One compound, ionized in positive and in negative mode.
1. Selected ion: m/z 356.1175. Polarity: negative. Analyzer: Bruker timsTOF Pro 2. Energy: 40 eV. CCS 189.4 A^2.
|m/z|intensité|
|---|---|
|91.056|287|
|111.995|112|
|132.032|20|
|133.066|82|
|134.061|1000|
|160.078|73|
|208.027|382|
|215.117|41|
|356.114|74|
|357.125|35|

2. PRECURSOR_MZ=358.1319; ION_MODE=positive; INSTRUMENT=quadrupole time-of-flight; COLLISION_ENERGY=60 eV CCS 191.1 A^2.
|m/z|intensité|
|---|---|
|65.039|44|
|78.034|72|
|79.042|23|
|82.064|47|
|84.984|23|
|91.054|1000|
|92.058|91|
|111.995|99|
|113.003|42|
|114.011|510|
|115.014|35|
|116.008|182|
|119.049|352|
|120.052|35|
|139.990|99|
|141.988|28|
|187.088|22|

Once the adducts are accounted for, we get 357.1248 from 356.1175 as [M-H]-, 357.1246 from 358.1319 as [M+H]+.
1. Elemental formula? C19H20ClN3O2
2. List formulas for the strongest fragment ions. from the [M-H]- precursor, 208.027 C9H7ClN3O-, 134.061 C8H8NO-, 133.066 C9H9O-, 111.995 C5H3ClN-, 91.056 C7H7-
3. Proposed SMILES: Cc1ccccc1C(=O)NC1CCN(C(=O)c2ccncc2Cl)CC1
